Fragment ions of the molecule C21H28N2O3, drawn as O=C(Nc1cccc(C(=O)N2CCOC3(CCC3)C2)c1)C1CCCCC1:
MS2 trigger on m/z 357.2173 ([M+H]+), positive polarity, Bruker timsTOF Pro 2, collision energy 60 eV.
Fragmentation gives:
strong (>30%): 83.0862 [C6H11+] 230.1187 [C14H16NO2+] 92.0504 [C6H6N+]
medium (5-30%): 120.0452 [C7H6NO+] 111.0810 [C7H11O+] 202.1234 [C13H16NO+] 106.0658 [C7H8N+]
weak (<5%): 129.0705
